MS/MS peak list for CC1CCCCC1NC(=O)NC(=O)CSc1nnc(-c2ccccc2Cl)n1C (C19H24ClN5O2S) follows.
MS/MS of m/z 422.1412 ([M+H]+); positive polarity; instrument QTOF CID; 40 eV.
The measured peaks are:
masses = [101.035, 165.022, 193.017, 266.015, 309.021]
heights = [25.1, 57.2, 19.8, 100.0, 88.5]
ann = ["C3H5N2O2+", "", "", "C11H9ClN3OS+", "C12H10ClN4O2S+"]
CCS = 206.8
